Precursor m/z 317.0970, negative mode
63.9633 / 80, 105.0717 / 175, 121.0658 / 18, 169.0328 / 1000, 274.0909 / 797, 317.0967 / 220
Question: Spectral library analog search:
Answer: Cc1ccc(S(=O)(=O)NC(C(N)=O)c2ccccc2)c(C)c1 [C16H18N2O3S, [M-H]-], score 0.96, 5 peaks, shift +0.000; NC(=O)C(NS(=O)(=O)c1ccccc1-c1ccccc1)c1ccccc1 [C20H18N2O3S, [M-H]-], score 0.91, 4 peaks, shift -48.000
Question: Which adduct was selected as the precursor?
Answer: [M-H]-
Question: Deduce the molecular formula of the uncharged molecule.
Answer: C16H18N2O3S
Question: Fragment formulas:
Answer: 274.0909 C15H16NO2S-; 169.0328 C8H9O2S-; 105.0717 C8H9-
Question: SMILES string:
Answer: Cc1ccc(C)c(S(=O)(=O)NC(C(N)=O)c2ccccc2)c1
Question: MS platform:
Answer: Bruker timsTOF Pro 2
Question: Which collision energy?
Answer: 20/40/60 eV combined
Question: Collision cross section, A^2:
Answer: 170.5
